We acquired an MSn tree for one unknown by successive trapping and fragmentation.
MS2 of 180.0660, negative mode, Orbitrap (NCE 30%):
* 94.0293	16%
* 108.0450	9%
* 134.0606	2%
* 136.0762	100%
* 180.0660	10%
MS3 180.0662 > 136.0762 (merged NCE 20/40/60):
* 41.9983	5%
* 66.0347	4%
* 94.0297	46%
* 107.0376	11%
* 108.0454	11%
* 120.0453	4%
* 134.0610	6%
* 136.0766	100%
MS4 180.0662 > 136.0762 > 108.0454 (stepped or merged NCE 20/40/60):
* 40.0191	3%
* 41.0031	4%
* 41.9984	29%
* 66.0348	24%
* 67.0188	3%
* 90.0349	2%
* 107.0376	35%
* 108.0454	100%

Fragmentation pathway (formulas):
C9H10NO3- -(CO2)-> C8H10NO- -(C2H4)-> C6H6NO-
1. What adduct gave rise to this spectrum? [M-H]-
2. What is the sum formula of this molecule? C9H11NO3
3. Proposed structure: CC(C)c1ccc(C(=O)O)c(=O)[nH]1
